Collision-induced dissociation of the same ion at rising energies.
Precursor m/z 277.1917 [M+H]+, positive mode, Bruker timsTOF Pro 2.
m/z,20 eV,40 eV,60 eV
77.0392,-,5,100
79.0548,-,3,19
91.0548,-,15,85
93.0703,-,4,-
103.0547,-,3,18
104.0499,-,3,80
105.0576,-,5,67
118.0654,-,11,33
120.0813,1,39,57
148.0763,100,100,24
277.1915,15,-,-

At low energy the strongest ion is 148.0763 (C9H10NO+), but at high energy 77.0392 (C6H5+) outgrows it.
Formula	C16H24N2O2
Smiles	CC(C)OC1CC(NC(=O)c2ccccc2N(C)C)C1
